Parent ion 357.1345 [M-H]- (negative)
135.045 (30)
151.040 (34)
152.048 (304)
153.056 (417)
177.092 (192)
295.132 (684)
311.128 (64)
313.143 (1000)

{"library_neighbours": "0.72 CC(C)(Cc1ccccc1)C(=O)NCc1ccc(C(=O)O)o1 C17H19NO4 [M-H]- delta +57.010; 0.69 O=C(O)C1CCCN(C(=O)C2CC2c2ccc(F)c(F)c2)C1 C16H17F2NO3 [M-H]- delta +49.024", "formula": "C20H22O6", "fragments": "311.128 C19H19O4-; 177.092 C11H13O2-; 153.056 C8H9O3-; 152.048 C8H8O3-; 151.040 C8H7O3-", "neutral_losses": "CH2O2 (formic acid (or H2O + CO)) to 311.128", "class": "Benzenoids > Benzene and substituted derivatives > Diphenylethers", "np_class": "Polyketides; Diphenyl ethers (DPEs); Fungal DPEs", "name": "2-Hydroxy-6-[2-hydroxy-6-(hydroxymethyl)-4-methyl-phenoxy]-3-(3-methylbut-2-enyl)benzoic acid", "smiles": "CC(C)=CCc1ccc(Oc2c(O)cc(C)cc2CO)c(C(=O)O)c1O", "reported_from": "Trichoderma harzianum, Talaromyces pinophilus", "instrument": "Orbitrap ID-X", "collision_energy": "30% (normalized)"}
